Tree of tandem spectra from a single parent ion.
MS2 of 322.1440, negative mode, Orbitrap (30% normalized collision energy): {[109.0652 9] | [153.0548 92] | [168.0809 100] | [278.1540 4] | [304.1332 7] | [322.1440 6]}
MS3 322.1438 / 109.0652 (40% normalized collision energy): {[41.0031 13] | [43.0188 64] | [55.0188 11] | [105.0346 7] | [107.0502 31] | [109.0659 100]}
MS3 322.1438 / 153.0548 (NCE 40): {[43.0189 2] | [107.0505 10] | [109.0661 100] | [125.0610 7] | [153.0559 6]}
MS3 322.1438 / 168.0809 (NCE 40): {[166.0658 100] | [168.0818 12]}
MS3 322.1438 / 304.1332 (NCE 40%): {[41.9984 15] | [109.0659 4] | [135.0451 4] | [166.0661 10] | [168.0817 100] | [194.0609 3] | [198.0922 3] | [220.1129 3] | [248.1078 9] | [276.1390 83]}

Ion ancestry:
C20H20NO3-, minus C13H11NO2 gives C7H9O-
C20H20NO3-, minus C12H11N gives C8H9O3-
C20H20NO3-, minus C8H10O3 gives C12H10N-
C20H20NO3-, minus H2O gives C20H18NO2-
What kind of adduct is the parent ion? [M-H]-. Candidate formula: C20H21NO3. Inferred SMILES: O=C(O)C1CCCCC1C(=O)Nc1ccccc1-c1ccccc1. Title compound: 2-[([1,1'-biphenyl]-2-ylamino)carbonyl]cyclohexanecarboxylic acid.
